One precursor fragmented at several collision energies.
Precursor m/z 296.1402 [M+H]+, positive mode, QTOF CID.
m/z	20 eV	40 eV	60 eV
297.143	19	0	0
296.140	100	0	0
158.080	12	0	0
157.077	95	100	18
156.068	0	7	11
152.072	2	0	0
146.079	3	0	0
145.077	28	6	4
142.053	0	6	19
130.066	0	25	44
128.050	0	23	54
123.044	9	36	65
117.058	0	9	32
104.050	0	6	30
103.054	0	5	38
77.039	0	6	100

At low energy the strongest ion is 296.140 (C17H18N3O2+), but at high energy 77.039 (C6H5+) outgrows it.
Which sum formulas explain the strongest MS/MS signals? 157.077 C10H9N2+, 156.068 C10H8N2+, 145.077 C9H9N2+, 142.053 C9H6N2+, 128.050 C9H6N+, 123.044 C7H7O2+, 117.058 C8H7N+, 104.050 C7H6N+
MolecularFormula: C17H17N3O2
Report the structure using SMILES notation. CCc1ccc(C(=O)NCc2cnn(-c3ccccc3)c2)o1
